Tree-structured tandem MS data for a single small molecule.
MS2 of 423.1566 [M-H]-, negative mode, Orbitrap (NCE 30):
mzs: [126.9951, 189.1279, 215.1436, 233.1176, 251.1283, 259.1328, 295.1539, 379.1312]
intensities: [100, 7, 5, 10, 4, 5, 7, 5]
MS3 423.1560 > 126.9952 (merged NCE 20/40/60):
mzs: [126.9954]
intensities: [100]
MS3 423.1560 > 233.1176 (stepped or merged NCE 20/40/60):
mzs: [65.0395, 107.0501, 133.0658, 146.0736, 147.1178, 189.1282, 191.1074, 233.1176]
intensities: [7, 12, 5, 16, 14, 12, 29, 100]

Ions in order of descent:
C22H28ClO6- -(C16H24O5)-> C6H4ClO-
C22H28ClO6- -(C8H11ClO3)-> C14H17O3-
Candidate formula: C22H29ClO6. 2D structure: O=C(O)CCCC=CCC1C(O)CC(O)C1C=CC(O)COc1cccc(Cl)c1. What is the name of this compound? cloprostenol.
